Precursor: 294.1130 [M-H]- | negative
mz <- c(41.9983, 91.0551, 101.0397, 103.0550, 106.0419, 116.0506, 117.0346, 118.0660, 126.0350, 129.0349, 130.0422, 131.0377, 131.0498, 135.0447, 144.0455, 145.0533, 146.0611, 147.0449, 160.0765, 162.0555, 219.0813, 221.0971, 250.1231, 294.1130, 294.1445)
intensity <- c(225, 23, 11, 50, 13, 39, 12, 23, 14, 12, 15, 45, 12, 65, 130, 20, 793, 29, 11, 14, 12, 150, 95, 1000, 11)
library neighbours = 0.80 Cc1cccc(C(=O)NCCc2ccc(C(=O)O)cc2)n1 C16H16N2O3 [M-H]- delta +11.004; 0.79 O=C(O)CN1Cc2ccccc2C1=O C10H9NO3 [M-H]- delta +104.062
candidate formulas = C16H19F2NS (-1.2 ppm), C10H18F5NO3 (-1.4 ppm), C18H17NO3 (-1.9 ppm), C13H26ClNS2 (+2.6 ppm), C11H23ClN3O2P (-4.6 ppm); 16 CHNOPSFCl formulas within 5 ppm
formula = C18H17NO3
groups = carboxylic acid, amide, benzene ring
smiles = OC(=O)c1ccc(CCNC(=O)C2Cc3ccccc32)cc1
instrument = Orbitrap ID-X, MSn scans merged into one pseudo-MS2
collision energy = stepped or merged NCE 20/30/40/60
